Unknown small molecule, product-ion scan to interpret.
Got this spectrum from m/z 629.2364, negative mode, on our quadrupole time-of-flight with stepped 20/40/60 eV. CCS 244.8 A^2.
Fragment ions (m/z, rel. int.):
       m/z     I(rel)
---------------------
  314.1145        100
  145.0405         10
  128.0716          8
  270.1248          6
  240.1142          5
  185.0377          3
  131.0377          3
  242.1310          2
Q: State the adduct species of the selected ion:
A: [2M-H]-
Q: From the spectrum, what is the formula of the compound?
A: C16H17N3O4
Q: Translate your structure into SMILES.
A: N1(C(=O)Cn2ncc(=O)c3ccccc32)CCCCC1C(=O)O
Q: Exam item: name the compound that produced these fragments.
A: (2R)-1-[2-(4-oxo-1,4-dihydrocinnolin-1-yl)acetyl]piperidine-2-carboxylic acid
